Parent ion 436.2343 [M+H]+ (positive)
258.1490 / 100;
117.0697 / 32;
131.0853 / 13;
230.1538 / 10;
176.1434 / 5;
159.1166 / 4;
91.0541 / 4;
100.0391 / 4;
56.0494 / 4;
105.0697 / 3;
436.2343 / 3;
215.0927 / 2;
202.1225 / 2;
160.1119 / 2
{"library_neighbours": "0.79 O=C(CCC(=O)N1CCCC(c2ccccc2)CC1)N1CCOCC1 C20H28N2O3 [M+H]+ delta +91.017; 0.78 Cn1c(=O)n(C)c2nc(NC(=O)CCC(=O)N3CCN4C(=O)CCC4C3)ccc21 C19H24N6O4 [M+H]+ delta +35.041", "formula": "C24H29N5O3", "precursor_ion": "C24H30N5O3+", "name": "N-{1,3-dimethyl-2-oxo-1H,2H,3H-imidazo[4,5-b]pyridin-5-yl}-4-(4-methyl-4-phenylpiperidin-1-yl)-4-oxobutanamide", "smiles": "c1(=O)n(C)c2ccc(NC(=O)CCC(=O)N3CCC(C)(c4ccccc4)CC3)nc2n1C", "instrument": "Orbitrap ID-X", "collision_energy": "stepped or merged NCE 15/20/60"}
